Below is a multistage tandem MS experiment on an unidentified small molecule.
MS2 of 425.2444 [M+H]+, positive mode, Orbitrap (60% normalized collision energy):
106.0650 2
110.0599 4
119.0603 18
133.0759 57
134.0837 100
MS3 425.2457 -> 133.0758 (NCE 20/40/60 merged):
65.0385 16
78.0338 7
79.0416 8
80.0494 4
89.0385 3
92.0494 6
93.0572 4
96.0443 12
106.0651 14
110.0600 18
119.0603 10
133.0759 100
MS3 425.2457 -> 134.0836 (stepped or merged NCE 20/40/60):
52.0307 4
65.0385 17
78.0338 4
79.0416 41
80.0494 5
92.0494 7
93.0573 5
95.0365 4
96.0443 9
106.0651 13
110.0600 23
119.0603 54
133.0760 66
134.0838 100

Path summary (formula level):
C26H29N6+ -(C18H20N4)-> C8H9N2+
C26H29N6+ -(C18H19N4)-> C8H10N2+
Molecular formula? C26H28N6
Identity: TPEN
Deduced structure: C(CN(Cc1ccccn1)Cc1ccccn1)N(Cc1ccccn1)Cc1ccccn1
